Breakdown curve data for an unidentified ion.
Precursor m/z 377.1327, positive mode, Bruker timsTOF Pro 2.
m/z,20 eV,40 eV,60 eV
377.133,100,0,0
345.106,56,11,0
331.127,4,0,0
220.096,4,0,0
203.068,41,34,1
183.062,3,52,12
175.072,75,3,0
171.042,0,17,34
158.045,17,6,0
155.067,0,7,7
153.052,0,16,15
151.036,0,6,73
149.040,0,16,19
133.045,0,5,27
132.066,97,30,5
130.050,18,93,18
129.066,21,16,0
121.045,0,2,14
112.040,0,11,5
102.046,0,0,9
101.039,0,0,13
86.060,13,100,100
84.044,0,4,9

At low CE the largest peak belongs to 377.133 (C16H20F3N2O5+); by high CE, 86.060 (C4H8NO+) is largest.
Adduct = [M+H]+
Formula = C16H19F3N2O5
Smiles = c1(C(F)(F)F)cccc(C(COC)NC(=O)N2CCOC(C(=O)O)C2)c1
